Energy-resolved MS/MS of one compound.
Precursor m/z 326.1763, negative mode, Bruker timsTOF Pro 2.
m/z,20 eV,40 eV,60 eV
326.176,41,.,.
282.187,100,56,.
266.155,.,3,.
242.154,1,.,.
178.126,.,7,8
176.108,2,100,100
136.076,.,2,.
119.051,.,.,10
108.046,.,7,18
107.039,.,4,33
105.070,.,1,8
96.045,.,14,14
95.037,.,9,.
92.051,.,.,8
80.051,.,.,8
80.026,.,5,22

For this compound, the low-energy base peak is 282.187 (C19H24NO-) and the high-energy base peak is 176.108 (C11H14NO-).
How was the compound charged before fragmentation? [M-H]-. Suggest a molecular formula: C20H25NO3. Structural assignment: OC(=O)c1coc(CN2CCCCCC2C(C)c2ccccc2)c1.
